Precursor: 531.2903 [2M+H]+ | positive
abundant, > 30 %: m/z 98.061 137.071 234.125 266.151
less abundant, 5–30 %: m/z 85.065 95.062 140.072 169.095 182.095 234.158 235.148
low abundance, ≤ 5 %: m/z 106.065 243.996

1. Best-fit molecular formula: C13H19N3O3
2. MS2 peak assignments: 266.151 C13H20N3O3+, 234.125 C12H16N3O2+, 98.061 C5H8NO+
3. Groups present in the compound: lactam, methoxy
4. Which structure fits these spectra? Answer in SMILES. COC1(c2noc(CC3CCCC(=O)N3)n2)CCC1
5. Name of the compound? 6-{[3-(1-methoxycyclobutyl)-1,2,4-oxadiazol-5-yl]methyl}piperidin-2-one
6. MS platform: Bruker timsTOF Pro 2
7. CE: 40 eV
8. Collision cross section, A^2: 216.4
